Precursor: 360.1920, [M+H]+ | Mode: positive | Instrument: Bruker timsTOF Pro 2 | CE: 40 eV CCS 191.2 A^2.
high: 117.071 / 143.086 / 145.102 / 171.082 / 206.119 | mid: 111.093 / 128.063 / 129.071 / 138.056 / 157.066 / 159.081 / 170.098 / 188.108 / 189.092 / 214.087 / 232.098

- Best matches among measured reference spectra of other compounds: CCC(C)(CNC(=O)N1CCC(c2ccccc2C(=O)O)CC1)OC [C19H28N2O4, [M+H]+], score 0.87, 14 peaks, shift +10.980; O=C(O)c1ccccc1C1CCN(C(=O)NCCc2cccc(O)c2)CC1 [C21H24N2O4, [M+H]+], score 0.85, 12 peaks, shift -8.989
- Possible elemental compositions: C19H25N3O4 (+0.6 ppm), C12H22F5N7 (-2.7 ppm), C12H30FN5O2S2 (+6.2 ppm), C14H31FNO6P (-7.2 ppm), C22H27ClFN (+8.7 ppm); 49 CHNOPSFCl formulas within 10 ppm
- Formula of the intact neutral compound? C19H25N3O4
- For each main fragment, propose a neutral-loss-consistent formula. 206.119 C12H16NO2+; 188.108 C12H14NO+; 171.082 C12H11O+; 145.102 C11H13+; 143.086 C11H11+; 138.056 C7H8NO2+; 117.071 C9H9+; 111.093 C6H11N2+
- Unsaturation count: 9
- Annotated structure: NC(=O)C1CCC(NC(=O)N2CCC(c3ccccc3C(=O)O)CC2)C1
- Library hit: rac-2-(1-{[(1R,3S)-3-carbamoylcyclopentyl]carbamoyl}piperidin-4-yl)benzoic acid
